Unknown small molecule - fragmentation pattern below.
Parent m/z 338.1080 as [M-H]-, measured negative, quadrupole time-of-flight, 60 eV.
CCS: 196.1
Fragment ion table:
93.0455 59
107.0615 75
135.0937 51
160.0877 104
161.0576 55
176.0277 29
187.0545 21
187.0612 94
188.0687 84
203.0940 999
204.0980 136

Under [M-H]-, neutral M equals 338.1080 + 1.0073 = 339.1153 Da.
formula_candidates=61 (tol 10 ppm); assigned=C17H17N5OS; error=-0.3 ppm; rdbe=12
Product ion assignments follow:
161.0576 C8H7N3O-, loss of C9H9N2S
160.0877 C9H10N3-, loss of C8H6N2OS
135.0937 C8H11N2-, loss of C9H5N3OS
93.0455 C5H5N2-, loss of C12H11N3OS
Annotation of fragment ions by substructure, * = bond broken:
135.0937 *c1cnc(C)nc1C(C)C
93.0455 *c1cnc(C)nc1*
Answer: C17H17N5OS, Cc1ncc(C(=O)Nc2nc(-c3ccccc3)ns2)c(C(C)C)n1
